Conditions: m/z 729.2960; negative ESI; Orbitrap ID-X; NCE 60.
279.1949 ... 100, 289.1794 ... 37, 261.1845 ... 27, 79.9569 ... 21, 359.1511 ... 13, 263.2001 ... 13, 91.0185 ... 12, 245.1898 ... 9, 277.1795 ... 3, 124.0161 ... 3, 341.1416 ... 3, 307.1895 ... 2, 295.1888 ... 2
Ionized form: [M-H]-
Molecular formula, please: C35H54O12S2
Give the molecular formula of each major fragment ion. 289.1794 C18H25O3-, 279.1949 C17H27O3-, 277.1795 C17H25O3-, 263.2001 C17H27O2-, 261.1845 C17H25O2-, 245.1898 C17H25O-, 91.0185 C6H3O-, 79.9569 O3S-
Which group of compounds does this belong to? Benzene and substituted derivatives / Benzoic acids and derivatives
Anyone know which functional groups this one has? ester, phenol, sulfate ester, benzene ring, long alkyl chain
Suggested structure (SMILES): CCCCCCCCCCCc1c(O)cc(O)cc1C(=O)OC(CCC)CCCCCCCc1cc(OS(=O)(=O)O)cc(OS(=O)(=O)O)c1
